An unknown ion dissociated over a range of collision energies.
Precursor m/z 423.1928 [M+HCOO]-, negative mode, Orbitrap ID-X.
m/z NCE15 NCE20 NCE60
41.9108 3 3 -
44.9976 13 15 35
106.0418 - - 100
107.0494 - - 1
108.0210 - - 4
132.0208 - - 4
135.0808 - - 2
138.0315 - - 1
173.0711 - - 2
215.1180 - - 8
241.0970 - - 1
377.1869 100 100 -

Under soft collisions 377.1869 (C23H25N2O3-) leads; under hard collisions 106.0418 (C7H6O-) leads.
fragments	377.1869 C23H25N2O3-, 106.0418 C7H6O-
formula	C23H26N2O3
smiles	O=C(Cc1ccc(OCC)cc1)Nc1ccc2c(c1)CCCN2C(=O)C1CC1
